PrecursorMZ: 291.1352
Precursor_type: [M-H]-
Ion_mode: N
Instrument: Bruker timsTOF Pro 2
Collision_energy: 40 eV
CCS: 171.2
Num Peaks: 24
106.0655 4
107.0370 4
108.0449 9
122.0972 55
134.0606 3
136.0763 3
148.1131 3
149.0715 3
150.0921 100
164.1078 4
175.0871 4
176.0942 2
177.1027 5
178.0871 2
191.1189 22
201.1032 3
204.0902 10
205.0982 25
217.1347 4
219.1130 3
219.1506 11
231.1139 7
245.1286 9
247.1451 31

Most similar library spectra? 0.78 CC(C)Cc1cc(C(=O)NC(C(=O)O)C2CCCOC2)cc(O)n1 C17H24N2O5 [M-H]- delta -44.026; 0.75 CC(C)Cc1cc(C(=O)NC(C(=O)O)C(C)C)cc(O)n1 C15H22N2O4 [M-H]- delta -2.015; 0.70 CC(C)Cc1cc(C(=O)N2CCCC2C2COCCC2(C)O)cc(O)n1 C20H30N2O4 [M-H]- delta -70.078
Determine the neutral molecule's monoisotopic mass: 292.1423
What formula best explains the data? C15H20N2O4
Fragment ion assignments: 247.1451 C14H19N2O2-; 219.1506 C13H19N2O-; 205.0982 C11H13N2O2-; 204.0902 C11H12N2O2-; 191.1189 C11H15N2O-; 150.0921 C9H12NO-; 122.0972 C8H12N-; 108.0449 C6H6NO-
What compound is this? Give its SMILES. CC(C)Cc1cc(C(=O)N2CCCC2C(=O)O)cc(O)n1
What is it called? (2S)-1-[2-hydroxy-6-(2-methylpropyl)pyridine-4-carbonyl]pyrrolidine-2-carboxylic acid
